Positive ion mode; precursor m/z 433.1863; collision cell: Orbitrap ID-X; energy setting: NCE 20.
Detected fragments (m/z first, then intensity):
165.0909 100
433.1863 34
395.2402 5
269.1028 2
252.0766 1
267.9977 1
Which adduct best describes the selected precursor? [M+H]+
Formula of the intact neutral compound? C24H24N4O4
Precursor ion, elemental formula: C24H25N4O4+
What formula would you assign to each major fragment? 165.0909 C10H13O2+
In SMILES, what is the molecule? COc1ccc(C(C)NC(=O)Cn2c(=O)n(-c3ccccc3)c3ncccc32)cc1OC
Give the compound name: N-[1-(3,4-DIMETHOXYPHENYL)ETHYL]-2-{2-OXO-3-PHENYL-1H,2H,3H-IMIDAZO[4,5-B]PYRIDIN-1-YL}ACETAMIDE
